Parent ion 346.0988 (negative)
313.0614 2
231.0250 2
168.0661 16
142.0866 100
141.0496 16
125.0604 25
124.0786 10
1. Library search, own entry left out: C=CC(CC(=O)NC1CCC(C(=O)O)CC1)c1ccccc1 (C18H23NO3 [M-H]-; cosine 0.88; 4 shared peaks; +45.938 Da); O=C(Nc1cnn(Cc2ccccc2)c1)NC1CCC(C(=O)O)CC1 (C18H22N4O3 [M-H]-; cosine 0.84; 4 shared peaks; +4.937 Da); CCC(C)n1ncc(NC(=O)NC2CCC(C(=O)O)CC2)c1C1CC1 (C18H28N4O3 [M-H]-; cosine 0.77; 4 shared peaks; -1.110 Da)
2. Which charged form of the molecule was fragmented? [M+Cl]-
3. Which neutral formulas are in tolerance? C14H21N3O3S (-3.1 ppm), C11H22FN3O4S (-6.8 ppm), C11H19F6NO2 (-8.4 ppm), C14H21ClF3NO (+9.7 ppm); 36 CHNOPSFCl formulas within 10 ppm
4. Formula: C14H21N3O3S
5. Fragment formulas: 168.0661 C8H10NO3-; 142.0866 C7H12NO2-; 125.0604 C7H9O2-
6. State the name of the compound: 4-{[(4-ethyl-5-methyl-1,3-thiazol-2-yl)carbamoyl]amino}cyclohexane-1-carboxylic acid
7. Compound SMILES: CCc1nc(NC(=O)NC2CCC(C(=O)O)CC2)sc1C
8. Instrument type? Bruker timsTOF Pro 2
9. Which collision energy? 60 eV
10. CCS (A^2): 186.1
